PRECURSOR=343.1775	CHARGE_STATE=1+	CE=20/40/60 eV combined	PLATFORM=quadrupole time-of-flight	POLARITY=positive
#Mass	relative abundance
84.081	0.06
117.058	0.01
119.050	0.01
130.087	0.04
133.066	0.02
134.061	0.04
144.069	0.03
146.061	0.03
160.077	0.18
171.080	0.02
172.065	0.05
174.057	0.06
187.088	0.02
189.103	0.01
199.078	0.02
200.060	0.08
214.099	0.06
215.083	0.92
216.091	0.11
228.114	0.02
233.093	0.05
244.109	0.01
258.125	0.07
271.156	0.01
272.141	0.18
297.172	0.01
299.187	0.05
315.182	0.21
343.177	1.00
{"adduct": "[M+H]+", "neutral_losses": "CO (carbon monoxide) to 315.182", "formula": "C18H22N4O3", "smiles": "c1cc(OC)cc(-c2nc(C(=O)N3CCCNC(=O)C3C)c(C)[nH]2)c1", "name": "(3S)-4-[2-(3-methoxyphenyl)-5-methyl-1H-imidazole-4-carbonyl]-3-methyl-1,4-diazepan-2-one"}
